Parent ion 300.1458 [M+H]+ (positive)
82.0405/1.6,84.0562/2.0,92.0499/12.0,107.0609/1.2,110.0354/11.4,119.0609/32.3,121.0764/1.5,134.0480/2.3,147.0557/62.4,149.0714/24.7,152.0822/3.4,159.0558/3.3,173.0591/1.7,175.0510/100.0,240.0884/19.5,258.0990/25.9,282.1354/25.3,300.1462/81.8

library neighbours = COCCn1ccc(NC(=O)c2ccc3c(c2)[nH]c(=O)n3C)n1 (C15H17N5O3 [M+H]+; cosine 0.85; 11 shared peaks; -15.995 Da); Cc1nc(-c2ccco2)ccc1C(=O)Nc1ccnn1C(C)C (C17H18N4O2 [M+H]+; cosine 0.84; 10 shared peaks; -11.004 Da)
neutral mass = 299.1382
formula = C15H17N5O2
smiles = CC(C)n1ccc(NC(=O)c2ccc3[nH]c(=O)n(C)c3c2)n1
instrument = Bruker timsTOF Pro 2
collision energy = stepped 20/40/60 eV
ccs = 176.9
